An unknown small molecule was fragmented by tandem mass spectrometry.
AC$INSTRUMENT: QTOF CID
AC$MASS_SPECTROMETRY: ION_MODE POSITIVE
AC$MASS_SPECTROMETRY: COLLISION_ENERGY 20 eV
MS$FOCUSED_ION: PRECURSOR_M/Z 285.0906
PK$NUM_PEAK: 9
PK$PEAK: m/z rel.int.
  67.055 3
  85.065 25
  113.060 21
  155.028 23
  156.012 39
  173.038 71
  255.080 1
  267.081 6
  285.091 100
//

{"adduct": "[M+H]+", "formula": "C12H16N2O4S", "smiles": "Cc1nc(CNC(=O)C2CCCOC2)sc1C(=O)O"}
